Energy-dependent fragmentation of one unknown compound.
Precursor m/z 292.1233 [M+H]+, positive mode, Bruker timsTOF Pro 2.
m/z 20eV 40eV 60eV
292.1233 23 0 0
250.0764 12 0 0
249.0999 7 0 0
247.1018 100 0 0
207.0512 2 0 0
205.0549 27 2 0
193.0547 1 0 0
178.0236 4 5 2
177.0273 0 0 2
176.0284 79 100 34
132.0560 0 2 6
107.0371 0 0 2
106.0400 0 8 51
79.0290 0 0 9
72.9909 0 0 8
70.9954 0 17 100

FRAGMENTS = 250.0764 C10H12N5OS+, 247.1018 C12H15N4S+, 205.0549 C9H9N4S+, 176.0284 C8H6N3S+
FORMULA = C13H17N5OS
SMILES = CC(C)N(CC(N)=O)Cc1csc(-c2ncccn2)n1
